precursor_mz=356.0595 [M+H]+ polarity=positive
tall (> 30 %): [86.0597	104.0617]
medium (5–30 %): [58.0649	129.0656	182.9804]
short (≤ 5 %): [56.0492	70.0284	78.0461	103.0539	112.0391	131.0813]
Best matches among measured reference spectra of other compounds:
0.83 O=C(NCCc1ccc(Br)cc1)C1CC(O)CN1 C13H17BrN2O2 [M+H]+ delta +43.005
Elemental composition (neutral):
C14H18BrN3O3
Ion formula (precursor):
C14H19BrN3O3+
Substructures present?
amide; urea; benzene ring; morpholine; aryl bromide
Elucidated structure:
CC(NC(=O)N1CCOC(C(N)=O)C1)c1ccc(Br)cc1
Instrument:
Orbitrap ID-X
Collision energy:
60% (normalized)
